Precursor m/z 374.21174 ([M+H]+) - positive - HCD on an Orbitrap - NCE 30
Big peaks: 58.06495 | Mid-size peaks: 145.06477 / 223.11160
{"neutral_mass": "373.2042", "formula": "C25H27NO2", "fragments": "223.11160 C16H15O+; 145.06477 C10H9O+; 58.06495 C3H8N+", "class": "Phenylpropanoids and polyketides / Stilbenes", "np_class": "Shikimates and Phenylpropanoids / Flavonoids", "smiles": "C(CC)(=C(c1ccc(O)cc1)c1ccc(OCCNC)cc1)c1ccccc1", "name": "Endoxifen", "reported_from": "Homo sapiens"}
